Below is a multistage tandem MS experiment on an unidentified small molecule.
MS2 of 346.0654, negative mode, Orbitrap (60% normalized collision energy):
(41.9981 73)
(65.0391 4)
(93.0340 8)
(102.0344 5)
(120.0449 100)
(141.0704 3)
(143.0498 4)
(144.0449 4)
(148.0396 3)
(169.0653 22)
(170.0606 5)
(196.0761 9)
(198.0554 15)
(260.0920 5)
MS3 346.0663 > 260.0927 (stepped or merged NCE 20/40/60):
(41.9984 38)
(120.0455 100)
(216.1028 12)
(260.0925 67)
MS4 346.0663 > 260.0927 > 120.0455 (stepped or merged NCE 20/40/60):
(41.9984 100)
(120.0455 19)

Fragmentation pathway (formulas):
C15H15ClF2NO4- -(CHClF2)-> C14H14NO4- -(C7H8O3)-> C7H6NO-
1. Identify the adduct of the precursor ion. [M+Cl]-
2. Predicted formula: C15H15F2NO4
3. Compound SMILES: O=C(O)c1cccc(C(=O)NCC23OCCCC2C3(F)F)c1
